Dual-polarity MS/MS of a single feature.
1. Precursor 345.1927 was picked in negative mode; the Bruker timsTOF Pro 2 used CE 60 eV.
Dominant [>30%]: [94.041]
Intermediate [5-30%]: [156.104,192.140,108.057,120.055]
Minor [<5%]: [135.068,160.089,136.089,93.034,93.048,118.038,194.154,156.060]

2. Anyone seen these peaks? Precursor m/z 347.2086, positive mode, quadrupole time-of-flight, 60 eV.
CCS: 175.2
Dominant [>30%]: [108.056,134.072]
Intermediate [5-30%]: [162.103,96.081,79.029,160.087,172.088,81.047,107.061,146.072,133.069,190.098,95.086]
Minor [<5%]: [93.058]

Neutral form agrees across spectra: 346.2000 from 345.1927 as [M-H]-, 346.2013 from 347.2086 as [M+H]+.
FORMULA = C18H26N4O3
FRAGMENTS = from the [M-H]- precursor, 192.140 C12H18NO-; 156.104 C8H14NO2-; 120.055 C6H6N3-; 108.057 C5H6N3-; 94.041 C4H4N3-
SMILES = O=C(O)CCC1CCCN(C(=O)C2CCN(c3cnccn3)CC2)C1
